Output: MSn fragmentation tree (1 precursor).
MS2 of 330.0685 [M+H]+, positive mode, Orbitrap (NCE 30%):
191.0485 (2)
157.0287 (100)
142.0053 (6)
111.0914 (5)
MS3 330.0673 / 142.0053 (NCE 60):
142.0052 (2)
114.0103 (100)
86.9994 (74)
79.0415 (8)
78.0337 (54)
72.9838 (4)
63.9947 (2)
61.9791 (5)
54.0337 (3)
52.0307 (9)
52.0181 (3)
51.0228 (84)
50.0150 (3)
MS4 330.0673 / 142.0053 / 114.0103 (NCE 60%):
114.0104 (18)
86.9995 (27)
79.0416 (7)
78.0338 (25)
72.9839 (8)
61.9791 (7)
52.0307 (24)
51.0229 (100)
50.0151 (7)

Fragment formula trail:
C13H17ClN3O3S+, minus C7H12N2O2S gives C6H5ClNO+, minus CO gives C5H5ClN+
Formula	C13H16ClN3O3S
Smiles	COc1ccc(NS(=O)(=O)c2cn(C(C)C)cn2)cc1Cl
